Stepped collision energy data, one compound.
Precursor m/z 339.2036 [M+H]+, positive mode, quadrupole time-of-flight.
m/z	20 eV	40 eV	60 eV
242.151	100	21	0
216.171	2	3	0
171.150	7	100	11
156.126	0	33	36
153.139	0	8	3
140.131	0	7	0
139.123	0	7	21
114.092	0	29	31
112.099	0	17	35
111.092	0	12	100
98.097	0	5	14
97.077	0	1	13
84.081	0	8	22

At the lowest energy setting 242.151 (C11H20N3O3+) is the base peak; at the highest, 111.092 (C6H11N2+) is.
Question: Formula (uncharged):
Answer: C16H26N4O4
Question: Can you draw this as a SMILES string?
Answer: CC(O)CN1CCN(CC(=O)NC(=O)NCc2ccco2)C(C)C1
